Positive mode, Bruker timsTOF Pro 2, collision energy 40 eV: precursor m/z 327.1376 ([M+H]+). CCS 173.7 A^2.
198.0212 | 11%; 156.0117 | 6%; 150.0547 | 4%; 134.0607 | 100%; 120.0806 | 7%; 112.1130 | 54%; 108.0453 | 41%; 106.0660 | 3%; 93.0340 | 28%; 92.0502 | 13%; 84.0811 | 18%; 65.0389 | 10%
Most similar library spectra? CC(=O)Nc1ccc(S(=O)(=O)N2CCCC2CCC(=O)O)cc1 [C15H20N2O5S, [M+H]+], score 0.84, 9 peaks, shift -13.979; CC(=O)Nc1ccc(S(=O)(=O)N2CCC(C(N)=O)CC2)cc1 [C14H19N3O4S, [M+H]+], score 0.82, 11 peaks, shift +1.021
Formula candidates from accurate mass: C15H22N2O4S (+0.9 ppm), C12H23FN2O5S (-2.6 ppm), C11H21F2N4O3P (-4.9 ppm), C16H23FN2S2 (+5.1 ppm), C13H25ClFN2O2P (-7.0 ppm); 53 CHNOPSFCl formulas within 10 ppm
Anyone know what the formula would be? C15H22N2O4S
Fragment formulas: 198.0212 C8H8NO3S+, 156.0117 C6H6NO2S+, 134.0607 C8H8NO+, 112.1130 C7H14N+, 93.0340 C6H5O+, 92.0502 C6H6N+, 84.0811 C5H10N+, 65.0389 C5H5+
Hallmark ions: 84.0811 = tetrahydropyridinium (piperidine type)
What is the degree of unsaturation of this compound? 6
Substructure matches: amide; alcohol; sulfonamide; benzene ring; piperidine
Please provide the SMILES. CC(=O)Nc1ccc(S(=O)(=O)N2CCCCC2C(C)O)cc1
